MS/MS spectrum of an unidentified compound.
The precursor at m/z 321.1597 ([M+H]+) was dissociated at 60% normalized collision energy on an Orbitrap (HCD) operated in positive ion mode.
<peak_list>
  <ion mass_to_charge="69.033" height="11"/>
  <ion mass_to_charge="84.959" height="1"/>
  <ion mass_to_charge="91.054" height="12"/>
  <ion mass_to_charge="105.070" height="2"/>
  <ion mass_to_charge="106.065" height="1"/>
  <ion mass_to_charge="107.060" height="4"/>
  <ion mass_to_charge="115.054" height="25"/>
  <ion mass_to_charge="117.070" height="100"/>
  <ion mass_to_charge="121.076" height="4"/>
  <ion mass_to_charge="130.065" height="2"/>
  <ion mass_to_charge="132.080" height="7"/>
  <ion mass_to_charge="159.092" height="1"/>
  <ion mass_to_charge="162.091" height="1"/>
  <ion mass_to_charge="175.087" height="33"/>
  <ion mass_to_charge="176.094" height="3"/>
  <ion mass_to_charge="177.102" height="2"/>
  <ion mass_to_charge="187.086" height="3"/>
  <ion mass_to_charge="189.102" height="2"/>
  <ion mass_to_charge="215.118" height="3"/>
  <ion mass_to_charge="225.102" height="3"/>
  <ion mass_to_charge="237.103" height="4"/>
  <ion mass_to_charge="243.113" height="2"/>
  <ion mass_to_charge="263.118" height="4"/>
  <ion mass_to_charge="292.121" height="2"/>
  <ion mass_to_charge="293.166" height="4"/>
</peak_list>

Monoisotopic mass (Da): 320.1525. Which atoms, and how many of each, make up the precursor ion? C20H21N2O2+. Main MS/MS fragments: 175.087 C10H11N2O+; 117.070 C9H9+; 115.054 C9H7+. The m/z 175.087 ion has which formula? C10H11N2O+. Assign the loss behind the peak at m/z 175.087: C10H10O. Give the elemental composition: C20H20N2O2. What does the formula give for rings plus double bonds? 12. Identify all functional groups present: amide, lactam, benzene ring. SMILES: O=C1CCCN1c1ccc(NC(=O)C2(c3ccccc3)CC2)cc1.
